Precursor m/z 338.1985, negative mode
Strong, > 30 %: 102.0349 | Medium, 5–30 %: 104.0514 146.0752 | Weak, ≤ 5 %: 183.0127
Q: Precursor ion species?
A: [M-H]-
Q: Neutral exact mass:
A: 339.2059
Q: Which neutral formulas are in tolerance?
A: C19H25N5O (-0.4 ppm), C14H25F4N5 (+3.4 ppm), C13H30ClN5O3 (+6.1 ppm); 20 CHNOPSFCl formulas within 10 ppm
Q: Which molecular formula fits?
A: C19H25N5O
Q: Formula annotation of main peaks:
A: 104.0514 C7H6N-; 102.0349 C7H4N-
Q: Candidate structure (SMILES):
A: c1(CC)nn(C)c(CC)c1CNC(=O)NC(C)c1ccc(C#N)cc1
Q: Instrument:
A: Bruker timsTOF Pro 2
Q: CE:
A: 40 eV
Q: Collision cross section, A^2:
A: 189.0
